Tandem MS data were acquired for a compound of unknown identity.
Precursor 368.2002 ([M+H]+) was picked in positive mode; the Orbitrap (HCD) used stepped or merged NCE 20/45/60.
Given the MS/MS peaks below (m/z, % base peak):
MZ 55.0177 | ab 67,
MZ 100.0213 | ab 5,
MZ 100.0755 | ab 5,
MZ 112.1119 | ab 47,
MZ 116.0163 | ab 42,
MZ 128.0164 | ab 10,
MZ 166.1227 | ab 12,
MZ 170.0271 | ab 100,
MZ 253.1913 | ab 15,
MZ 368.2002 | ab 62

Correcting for [M+H]+, the parent compound comes out at 368.2002 - 1.0073 = 367.1929 Da.
Formula: C18H29N3O3S, -0.1 ppm, RDBE 6 (one of 24 candidates at 5 ppm).
Working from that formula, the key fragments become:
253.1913 C14H25N2O2+, loss of C4H5NOS
170.0271 C7H8NO2S+, loss of C11H22N2O
116.0163 C4H6NOS+, loss of C14H24N2O2
112.1119 C7H14N+, loss of C11H16N2O3S
55.0177 C3H3O+, loss of C15H27N3O2S
Proposed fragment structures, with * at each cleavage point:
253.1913 *CCC(=O)N1CCC(CCN2CCOCC2)CC1
170.0271 *C(=O)CCn1c(C)csc1=O
116.0163 *n1c(C)csc1=O
112.1119 *CCC1CCN(*)CC1
Candidate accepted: Cc1csc(=O)n1CCC(=O)N1CCC(CCN2CCOCC2)CC1, C18H29N3O3S.
